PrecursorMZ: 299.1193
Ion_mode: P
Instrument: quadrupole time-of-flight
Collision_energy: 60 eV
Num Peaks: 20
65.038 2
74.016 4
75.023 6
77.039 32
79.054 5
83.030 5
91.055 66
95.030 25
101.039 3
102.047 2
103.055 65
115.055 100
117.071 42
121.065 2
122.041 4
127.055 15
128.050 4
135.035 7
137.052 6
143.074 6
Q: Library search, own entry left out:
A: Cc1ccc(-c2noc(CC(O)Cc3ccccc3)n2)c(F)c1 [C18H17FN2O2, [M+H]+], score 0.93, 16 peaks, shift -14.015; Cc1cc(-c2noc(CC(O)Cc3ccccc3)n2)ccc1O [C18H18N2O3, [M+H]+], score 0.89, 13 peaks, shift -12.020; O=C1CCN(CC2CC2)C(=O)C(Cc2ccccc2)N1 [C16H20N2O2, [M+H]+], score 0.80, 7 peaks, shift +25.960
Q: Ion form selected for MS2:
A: [M+H]+
Q: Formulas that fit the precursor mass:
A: C8H17F2N6O2P (+0.5 ppm), C17H15FN2O2 (+0.9 ppm), C7H16F2N8OS (-5.2 ppm), C12H18N4O3S (+6.9 ppm); 38 CHNOPSFCl formulas within 10 ppm
Q: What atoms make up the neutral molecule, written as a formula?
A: C17H15FN2O2
Q: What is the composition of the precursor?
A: C17H16FN2O2+
Q: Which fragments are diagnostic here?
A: 91.055 = benzyl/tropylium; 77.039 = phenyl
Q: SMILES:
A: OC(Cc1ccccc1)Cc1nc(-c2ccc(F)cc2)no1
